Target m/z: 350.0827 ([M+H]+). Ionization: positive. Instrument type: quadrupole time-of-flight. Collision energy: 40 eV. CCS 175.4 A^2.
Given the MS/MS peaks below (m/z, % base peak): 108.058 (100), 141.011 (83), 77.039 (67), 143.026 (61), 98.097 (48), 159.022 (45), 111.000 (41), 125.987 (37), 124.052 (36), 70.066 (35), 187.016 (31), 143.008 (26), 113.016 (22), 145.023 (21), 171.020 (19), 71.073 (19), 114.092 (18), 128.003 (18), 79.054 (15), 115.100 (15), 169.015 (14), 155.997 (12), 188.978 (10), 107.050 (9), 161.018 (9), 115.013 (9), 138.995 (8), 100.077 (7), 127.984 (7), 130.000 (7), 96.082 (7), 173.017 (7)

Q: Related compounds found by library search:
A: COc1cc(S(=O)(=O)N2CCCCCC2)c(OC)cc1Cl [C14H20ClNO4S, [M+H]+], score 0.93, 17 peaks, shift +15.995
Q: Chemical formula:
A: C14H20ClNO5S
Q: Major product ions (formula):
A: 159.022 C7H8ClO2+, 143.026 C7H8ClO+, 141.011 C7H6ClO+, 98.097 C6H12N+, 77.039 C6H5+
Q: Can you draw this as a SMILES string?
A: COc1cc(S(=O)(=O)N2CC(C)OC(C)C2)c(OC)cc1Cl
